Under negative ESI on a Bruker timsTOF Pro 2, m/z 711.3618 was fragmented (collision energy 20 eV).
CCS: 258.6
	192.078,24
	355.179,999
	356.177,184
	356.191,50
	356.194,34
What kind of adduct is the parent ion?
[2M-H]-
Formula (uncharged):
C19H24N4O3
Annotate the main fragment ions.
355.179 C19H23N4O3-
Groups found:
carboxylic acid; amide; benzene ring; pyrrolidine; pyrazole
Structure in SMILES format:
Cc1ccccc1CN(C)C(=O)C1CCC(C(=O)O)N1c1cnn(C)c1
